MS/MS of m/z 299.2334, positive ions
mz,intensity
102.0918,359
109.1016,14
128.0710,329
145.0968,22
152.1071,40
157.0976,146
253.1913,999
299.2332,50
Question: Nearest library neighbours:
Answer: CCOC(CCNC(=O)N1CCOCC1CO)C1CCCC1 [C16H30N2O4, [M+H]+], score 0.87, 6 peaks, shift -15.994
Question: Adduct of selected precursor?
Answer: [M+H]+
Question: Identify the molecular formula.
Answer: C16H30N2O3
Question: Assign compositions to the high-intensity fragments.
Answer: 253.1913 C14H25N2O2+; 157.0976 C7H13N2O2+; 152.1071 C9H14NO+; 128.0710 C6H10NO2+; 102.0918 C5H12NO+
Question: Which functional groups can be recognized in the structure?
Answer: urea, morpholine
Question: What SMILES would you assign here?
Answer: CCOC(CCNC(=O)N1CCOC(C)C1)C1CCCC1
Question: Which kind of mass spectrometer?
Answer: Bruker timsTOF Pro 2
Question: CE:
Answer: 20 eV
Question: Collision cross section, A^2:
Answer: 175.3
